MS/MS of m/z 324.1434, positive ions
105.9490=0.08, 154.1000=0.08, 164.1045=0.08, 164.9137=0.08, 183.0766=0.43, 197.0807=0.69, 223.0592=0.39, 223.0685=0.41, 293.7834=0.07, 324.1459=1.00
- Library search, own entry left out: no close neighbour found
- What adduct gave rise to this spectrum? [M+Na]+
- Mass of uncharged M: 301.1539
- Possible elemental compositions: C15H19N5O2 (+1.0 ppm), C11H24FNO7 (+1.7 ppm), C15H27NOS2 (+2.6 ppm), C13H24N3O3P (-4.5 ppm); 23 CHNOPSFCl formulas within 10 ppm
- Elemental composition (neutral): C15H19N5O2
- From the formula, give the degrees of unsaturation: 9
- Which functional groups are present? urea, pyridine, pyrazole
- Report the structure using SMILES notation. Cc1cc(NC(=O)NCC2CCCO2)n(-c2ccccn2)n1
- Instrument: Bruker timsTOF Pro 2
- Energy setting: 20/40/60 eV combined
- CCS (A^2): 177.1
